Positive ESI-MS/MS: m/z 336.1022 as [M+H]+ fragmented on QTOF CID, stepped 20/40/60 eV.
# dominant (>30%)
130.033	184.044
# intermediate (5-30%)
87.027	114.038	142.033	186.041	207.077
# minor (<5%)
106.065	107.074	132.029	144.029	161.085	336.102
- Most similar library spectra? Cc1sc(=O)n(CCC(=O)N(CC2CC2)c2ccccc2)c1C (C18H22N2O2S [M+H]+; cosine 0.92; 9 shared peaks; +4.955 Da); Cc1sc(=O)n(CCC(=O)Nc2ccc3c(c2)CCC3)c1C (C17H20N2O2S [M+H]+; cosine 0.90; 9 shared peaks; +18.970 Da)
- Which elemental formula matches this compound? C15H17N3O4S
- Which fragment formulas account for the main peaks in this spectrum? 207.077 C10H11N2O3+; 184.044 C8H10NO2S+; 142.033 C6H8NOS+; 130.033 C5H8NOS+; 114.038 C5H8NS+
- What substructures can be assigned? amide, nitro, benzene ring, thiazole
- Putative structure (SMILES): Cc1sc(=O)n(CCC(=O)N(C)c2cccc([N+](=O)[O-])c2)c1C
